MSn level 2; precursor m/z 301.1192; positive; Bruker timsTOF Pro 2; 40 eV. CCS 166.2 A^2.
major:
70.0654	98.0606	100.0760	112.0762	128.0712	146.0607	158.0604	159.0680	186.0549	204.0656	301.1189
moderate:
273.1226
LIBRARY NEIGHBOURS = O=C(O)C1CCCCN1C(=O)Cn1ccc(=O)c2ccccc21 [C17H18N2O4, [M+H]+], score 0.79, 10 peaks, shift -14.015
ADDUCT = [M+H]+
CANDIDATE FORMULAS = C16H16N2O4 (+3.1 ppm), C10H18F2N2O6 (-4.6 ppm), C13H20ClF3O2 (+5.1 ppm), C13H20N2O4S (-8.2 ppm), C16H19ClF2O (+8.9 ppm); 43 CHNOPSFCl formulas within 10 ppm
FORMULA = C16H16N2O4
FRAGMENTS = 146.0607 C9H8NO+, 112.0762 C6H10NO+, 70.0654 C4H8N+
DIAGNOSTIC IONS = 70.0654 = pyrrolinium (proline/pyrrolidine immonium)
SMILES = OC(=O)C1CCCN1C(=O)Cn1ccc(=O)c2ccccc21
